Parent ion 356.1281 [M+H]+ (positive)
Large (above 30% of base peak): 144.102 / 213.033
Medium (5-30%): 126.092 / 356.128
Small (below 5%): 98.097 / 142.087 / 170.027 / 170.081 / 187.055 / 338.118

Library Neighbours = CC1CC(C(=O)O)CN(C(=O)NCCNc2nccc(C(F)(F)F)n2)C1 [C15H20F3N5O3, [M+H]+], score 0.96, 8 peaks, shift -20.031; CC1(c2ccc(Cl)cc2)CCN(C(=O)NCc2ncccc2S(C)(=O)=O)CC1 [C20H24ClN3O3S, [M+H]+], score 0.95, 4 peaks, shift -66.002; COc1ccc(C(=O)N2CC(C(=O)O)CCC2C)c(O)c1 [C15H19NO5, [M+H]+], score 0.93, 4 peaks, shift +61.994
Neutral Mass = 355.1202
Formula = C15H21N3O5S
Groups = carboxylic acid, sulfone, urea, pyridine, piperidine
Smiles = CC1CCN(C(=O)NCc2ncccc2S(C)(=O)=O)CC1C(=O)O
Instrument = Bruker timsTOF Pro 2
Collision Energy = 20 eV
Ccs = 177.0
